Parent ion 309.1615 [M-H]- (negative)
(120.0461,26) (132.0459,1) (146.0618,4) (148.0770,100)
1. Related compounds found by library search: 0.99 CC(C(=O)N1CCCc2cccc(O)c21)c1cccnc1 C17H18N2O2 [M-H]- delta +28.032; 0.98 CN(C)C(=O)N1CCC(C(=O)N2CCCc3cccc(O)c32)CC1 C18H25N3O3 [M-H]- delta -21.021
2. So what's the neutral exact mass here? 310.1681
3. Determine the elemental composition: C19H22N2O2
4. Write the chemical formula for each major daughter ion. 148.0770 C9H10NO-, 146.0618 C9H8NO-, 120.0461 C7H6NO-
5. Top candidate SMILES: Cc1cccc(C)c1NCC(=O)N1CCCc2cccc(O)c21
6. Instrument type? Bruker timsTOF Pro 2
7. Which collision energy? 40 eV
8. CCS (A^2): 176.1
